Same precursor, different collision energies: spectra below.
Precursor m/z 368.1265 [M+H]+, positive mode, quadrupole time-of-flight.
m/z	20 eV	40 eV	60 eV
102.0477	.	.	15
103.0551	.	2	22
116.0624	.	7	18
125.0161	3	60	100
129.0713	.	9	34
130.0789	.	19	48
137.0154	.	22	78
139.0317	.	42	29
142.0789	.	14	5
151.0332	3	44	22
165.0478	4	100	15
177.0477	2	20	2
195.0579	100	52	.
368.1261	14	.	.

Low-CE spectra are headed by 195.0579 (C11H12ClO+); high-CE spectra are headed by 125.0161 (C7H6Cl+).
Write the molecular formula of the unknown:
C18H22ClNO5
Structure, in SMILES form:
O=C(O)CC1CN(C(=O)C2(c3ccc(Cl)cc3)CCOCC2)CCO1
